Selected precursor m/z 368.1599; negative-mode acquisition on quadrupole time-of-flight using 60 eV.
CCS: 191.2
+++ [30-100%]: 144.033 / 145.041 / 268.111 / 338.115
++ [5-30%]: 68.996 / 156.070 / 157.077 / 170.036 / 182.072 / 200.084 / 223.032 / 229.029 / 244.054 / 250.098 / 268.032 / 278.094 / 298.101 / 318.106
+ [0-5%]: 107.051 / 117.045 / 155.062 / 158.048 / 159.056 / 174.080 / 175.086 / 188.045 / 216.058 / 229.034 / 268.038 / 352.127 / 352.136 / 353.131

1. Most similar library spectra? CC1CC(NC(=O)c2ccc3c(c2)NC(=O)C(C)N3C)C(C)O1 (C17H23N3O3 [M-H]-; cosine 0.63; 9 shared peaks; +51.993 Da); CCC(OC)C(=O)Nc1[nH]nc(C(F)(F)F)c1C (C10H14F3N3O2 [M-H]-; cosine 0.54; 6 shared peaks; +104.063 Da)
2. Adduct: [M-H]-
3. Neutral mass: 369.1664
4. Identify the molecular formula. C18H22F3N3O2
5. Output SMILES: CC1C(=O)Nc2cc(C(=O)NC(C3CCCC3)C(F)(F)F)ccc2N1C
